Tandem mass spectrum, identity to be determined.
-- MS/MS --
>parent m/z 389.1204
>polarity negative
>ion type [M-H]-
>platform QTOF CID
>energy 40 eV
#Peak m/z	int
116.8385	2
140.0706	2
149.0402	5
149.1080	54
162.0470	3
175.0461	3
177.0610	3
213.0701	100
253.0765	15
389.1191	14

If [M-H]- is correct, the neutral compound is 389.1204 + 1.0073 = 390.1277 Da.
formula_candidates=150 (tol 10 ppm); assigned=C17H19FN6O2S; error=+0.6 ppm; rdbe=11
Peak-by-peak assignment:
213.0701 C9H13N2O2S-, loss of C8H5FN4
162.0470 C8H5FN3-, loss of C9H13N3O2S
149.1080 C9H13N2-, loss of C8H5FN4O2S
Fragments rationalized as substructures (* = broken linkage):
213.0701 *S(=O)(=O)c1cn(CC2CC2)c(CC)n1
162.0470 *c1ncn(-c2ccc(F)cc2)n1
149.1080 *c1cn(CC2CC2)c(CC)n1
These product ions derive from CCc1nc(S(=O)(=O)Nc2ncn(-c3ccc(F)cc3)n2)cn1CC1CC1, molecular formula C17H19FN6O2S.
